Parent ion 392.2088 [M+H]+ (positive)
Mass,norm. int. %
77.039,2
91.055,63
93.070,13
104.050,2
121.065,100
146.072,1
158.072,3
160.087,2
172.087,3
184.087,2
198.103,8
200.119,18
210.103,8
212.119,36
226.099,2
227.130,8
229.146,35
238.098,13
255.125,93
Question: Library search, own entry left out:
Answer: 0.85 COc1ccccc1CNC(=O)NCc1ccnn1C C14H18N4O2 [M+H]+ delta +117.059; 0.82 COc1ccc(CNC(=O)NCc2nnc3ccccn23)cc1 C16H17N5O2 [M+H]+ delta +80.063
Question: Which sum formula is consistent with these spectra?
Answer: C22H25N5O2
Question: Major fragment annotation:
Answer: 255.125 C14H15N4O+, 229.146 C13H17N4+, 212.119 C13H14N3+, 121.065 C8H9O+, 91.055 C7H7+
Question: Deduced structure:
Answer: COc1ccccc1CNC(=O)N1CCCC(c2n[nH]c(-c3ccccc3)n2)C1
Question: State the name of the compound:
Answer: N-[(2-methoxyphenyl)methyl]-3-(5-phenyl-1H-1,2,4-triazol-3-yl)piperidine-1-carboxamide
Question: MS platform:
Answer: Bruker timsTOF Pro 2
Question: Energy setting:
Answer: 40 eV
Question: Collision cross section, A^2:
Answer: 189.5
